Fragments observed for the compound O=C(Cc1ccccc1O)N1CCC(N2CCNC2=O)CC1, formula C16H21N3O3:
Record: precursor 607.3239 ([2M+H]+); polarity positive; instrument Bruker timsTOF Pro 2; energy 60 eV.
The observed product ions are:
[67.053, 4]; [84.081, 14]; [139.087, 4]; [153.102, 10]; [170.131, 100]; [200.108, 4]; [286.155, 7]
Ion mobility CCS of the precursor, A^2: 235.9
